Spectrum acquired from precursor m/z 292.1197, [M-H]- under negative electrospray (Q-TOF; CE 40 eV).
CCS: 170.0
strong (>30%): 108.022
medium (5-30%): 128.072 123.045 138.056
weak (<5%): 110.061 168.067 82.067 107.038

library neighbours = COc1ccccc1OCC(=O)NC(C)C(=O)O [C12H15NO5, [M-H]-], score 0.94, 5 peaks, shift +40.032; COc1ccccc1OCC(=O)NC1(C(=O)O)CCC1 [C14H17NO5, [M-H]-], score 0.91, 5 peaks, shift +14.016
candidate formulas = C12H20FNO6 (-1.7 ppm), C15H19NO5 (+2.2 ppm), C13H24FNOS2 (-4.6 ppm), C16H20FNOS (+6.9 ppm); 22 CHNOPSFCl formulas within 10 ppm
formula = C15H19NO5
smiles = COc1ccccc1OCC(=O)NC1(C(=O)O)CCCC1
